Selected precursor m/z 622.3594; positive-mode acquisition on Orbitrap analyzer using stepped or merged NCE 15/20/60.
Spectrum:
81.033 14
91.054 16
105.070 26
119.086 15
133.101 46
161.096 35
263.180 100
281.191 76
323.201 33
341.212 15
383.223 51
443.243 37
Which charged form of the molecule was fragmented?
[M+NH4]+
Assign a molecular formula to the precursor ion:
C33H52NO10+
Which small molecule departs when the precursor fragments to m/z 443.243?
C7H17NO4
Suggest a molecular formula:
C33H48O10
Ontology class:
Diterpenoids
Compound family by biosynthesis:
Terpenoids > Diterpenoids > Taxane diterpenoids
Identify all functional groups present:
ester
Enter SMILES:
C=C1C(OC(C)=O)CCC2(C)C(OC(C)=O)C(OC(C)=O)C3=C(C)CC(OC(=O)C(C)CC)C(C(OC(C)=O)C12)C3(C)C
Isolated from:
Taxus wallichiana
